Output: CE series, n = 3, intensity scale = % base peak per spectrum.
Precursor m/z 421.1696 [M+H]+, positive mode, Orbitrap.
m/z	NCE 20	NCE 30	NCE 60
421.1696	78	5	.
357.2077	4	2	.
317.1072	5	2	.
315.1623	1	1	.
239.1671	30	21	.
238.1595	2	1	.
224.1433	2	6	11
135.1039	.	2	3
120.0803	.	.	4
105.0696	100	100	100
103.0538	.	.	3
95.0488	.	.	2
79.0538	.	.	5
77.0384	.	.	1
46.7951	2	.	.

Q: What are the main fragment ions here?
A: 239.1671 C17H21N+; 224.1433 C16H18N+; 105.0696 C8H9+
Q: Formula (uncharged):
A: C23H24N4O2S
Q: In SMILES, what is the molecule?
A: Cc1ccccc1CN(c1ccc(C(C)C)cc1)S(=O)(=O)c1cccn2cnnc12
